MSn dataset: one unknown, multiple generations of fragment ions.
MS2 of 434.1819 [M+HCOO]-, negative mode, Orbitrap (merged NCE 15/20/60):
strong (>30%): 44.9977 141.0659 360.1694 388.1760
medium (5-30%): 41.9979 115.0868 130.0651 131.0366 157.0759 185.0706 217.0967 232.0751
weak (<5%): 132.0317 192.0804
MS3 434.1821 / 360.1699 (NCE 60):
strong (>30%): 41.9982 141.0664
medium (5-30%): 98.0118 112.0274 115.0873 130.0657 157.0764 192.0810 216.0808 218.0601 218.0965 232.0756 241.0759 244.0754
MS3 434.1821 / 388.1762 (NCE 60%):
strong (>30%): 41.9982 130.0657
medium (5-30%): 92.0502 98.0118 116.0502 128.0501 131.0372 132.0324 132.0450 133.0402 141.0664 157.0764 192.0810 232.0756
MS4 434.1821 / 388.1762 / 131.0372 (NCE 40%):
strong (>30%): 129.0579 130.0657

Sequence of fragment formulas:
C23H24N5O4-, minus CH2O2 gives C22H22N5O2-
formula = C22H23N5O2
smiles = CC(C)C(C(=O)NCCc1c[nH]c2ccccc12)n1nnc2ccccc2c1=O
name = EiM07-17983
